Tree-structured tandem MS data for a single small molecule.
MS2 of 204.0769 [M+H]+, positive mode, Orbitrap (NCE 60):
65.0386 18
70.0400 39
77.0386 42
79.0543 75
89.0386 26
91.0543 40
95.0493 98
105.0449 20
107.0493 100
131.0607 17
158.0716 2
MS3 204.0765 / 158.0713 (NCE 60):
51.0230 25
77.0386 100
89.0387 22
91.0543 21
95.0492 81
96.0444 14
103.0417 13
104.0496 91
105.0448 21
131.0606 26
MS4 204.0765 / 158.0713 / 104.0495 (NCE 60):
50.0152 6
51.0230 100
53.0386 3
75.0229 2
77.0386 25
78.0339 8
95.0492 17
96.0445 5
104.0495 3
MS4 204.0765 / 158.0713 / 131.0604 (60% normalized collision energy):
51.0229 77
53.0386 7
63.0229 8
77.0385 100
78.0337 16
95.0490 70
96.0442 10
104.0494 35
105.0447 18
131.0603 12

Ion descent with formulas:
C10H10N3O2+, minus CH2O2 gives C9H8N3+, minus C2H2N2 gives C7H6N+
C10H10N3O2+, minus CH2O2 gives C9H8N3+, minus CHN gives C8H7N2+
Q: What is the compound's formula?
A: C10H9N3O2
Q: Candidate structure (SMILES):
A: Cc1cc(C(=O)O)ccc1-n1cncn1
